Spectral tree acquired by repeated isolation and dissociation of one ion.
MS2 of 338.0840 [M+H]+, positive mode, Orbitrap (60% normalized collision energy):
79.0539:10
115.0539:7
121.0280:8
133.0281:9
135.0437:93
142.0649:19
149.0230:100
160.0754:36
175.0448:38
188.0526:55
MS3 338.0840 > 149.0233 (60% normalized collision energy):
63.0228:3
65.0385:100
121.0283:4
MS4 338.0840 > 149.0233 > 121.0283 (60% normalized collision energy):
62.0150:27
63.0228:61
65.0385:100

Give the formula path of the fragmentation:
C19H16NO3S+ -(C11H11NS)-> C8H5O3+ -(CO)-> C7H5O2+
Question: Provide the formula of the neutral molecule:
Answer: C19H15NO3S
Question: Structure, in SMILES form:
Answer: Cc1cc(SCC(=O)c2ccc3c(c2)OCO3)nc2ccccc12
